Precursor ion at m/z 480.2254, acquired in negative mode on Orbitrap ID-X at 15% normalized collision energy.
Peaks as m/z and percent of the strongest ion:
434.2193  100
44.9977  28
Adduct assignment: [M+HCOO]-
Candidate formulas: C24H29N5O3 (+0.4 ppm), C17H35F2NO9 (-1.8 ppm), C19H29F4N5O2 (+3.4 ppm); 47 CHNOPSFCl formulas within 5 ppm
Formula: C24H29N5O3
PRECURSOR_FORMULA: C25H30N5O5-
Major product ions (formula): 434.2193 C24H28N5O3-
Predicted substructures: amide, benzene ring, pyridine, piperidine, imidazole
Translate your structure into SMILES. Cn1c(=O)n(C)c2nc(NC(=O)CCC(=O)N3CCC(C)(c4ccccc4)CC3)ccc21
